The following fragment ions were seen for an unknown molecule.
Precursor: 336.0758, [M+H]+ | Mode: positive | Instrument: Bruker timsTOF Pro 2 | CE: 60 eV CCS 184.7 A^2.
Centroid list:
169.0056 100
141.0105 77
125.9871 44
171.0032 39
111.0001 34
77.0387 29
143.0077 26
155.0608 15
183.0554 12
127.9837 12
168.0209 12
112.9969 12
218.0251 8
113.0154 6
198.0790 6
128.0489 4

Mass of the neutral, [M+H]+ basis: 336.0758 - 1.0073 = 335.0685 Da
Accurate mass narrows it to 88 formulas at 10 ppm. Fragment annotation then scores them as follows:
C13H13N5O4S -0.9 ppm, 100%
C10H11F2N5O6 +2.3 ppm, 97%
C15H14ClN3O4 +3.7 ppm, 98%
C14H14F4NO2P -3.9 ppm, 98%
C14H14N3O5P +4.2 ppm, 98%
The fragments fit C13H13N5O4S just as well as C15H14ClN3O4, but the true formula is C15H14ClN3O4 (+3.7 ppm, RDBE 10).
Product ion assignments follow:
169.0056 C8H6ClO2+, loss of C7H9N3O2
168.0209 C8H7ClNO+, loss of C7H8N2O3
141.0105 C7H6ClO+, loss of C8H9N3O3
113.0154 C6H6Cl+, loss of C9H9N3O4
111.0001 C6H4Cl+, loss of C9H11N3O4
77.0387 C6H5+, loss of C9H10ClN3O4; phenyl
Here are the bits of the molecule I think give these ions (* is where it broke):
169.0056 *C(=O)c1cc(Cl)cc(OC)c1
141.0105 *c1cc(Cl)cc(OC)c1
113.0154 *c1cc(*)cc(Cl)c1
111.0001 *c1cc(*)cc(Cl)c1
In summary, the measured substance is COc1cc(Cl)cc(C(=O)Nc2cnc(OC)c(C(N)=O)c2)c1, of composition C15H14ClN3O4.
